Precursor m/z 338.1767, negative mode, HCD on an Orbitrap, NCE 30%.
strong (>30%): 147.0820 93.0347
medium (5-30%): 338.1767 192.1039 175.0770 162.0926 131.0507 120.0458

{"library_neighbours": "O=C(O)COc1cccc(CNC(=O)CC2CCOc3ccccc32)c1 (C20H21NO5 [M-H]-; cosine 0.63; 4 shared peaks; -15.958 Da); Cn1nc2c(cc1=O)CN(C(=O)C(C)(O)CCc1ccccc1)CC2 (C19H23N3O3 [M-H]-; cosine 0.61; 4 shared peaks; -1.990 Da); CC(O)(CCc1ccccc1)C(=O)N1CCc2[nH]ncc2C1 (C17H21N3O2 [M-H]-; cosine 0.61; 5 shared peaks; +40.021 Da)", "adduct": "[M-H]-", "formula": "C21H25NO3", "rdbe": "10", "smiles": "CC(O)(CCc1ccccc1)C(=O)NC1CCCOc2ccccc21"}
